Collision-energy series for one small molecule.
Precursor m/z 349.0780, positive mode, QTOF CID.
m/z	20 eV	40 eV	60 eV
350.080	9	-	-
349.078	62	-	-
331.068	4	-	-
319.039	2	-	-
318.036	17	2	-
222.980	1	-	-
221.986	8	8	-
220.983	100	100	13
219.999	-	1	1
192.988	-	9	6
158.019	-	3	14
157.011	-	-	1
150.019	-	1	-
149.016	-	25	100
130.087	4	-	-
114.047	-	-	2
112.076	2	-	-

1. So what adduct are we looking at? [M+H]+
2. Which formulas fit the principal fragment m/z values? 318.036 C16H13ClNO2S+; 220.983 C11H6ClOS+; 158.019 C10H6S+
3. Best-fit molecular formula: C17H17ClN2O2S
4. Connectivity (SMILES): CN1CC(NC(=O)c2csc(-c3ccc(Cl)cc3)c2)CCC1=O
